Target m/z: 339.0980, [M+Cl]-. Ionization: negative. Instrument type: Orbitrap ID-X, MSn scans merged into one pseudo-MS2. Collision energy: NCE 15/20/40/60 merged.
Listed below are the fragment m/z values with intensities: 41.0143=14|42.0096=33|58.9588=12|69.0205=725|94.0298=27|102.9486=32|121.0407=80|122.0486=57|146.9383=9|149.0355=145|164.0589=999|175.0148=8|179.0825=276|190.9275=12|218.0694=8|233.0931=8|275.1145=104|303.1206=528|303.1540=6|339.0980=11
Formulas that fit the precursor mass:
C21H20S (+0.1 ppm), C13H16N6O3 (+0.7 ppm), C10H17FN6O4 (-3.1 ppm), C18H21FOS (-3.7 ppm), C11H21N4O4P (-4.7 ppm); 20 CHNOPSFCl formulas within 5 ppm
Neutral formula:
C13H16N6O3
Precursor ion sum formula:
C13H16ClN6O3-
What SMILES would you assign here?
COc1ccc(NC(C)=O)cc1NC(=O)CCn1cnnn1
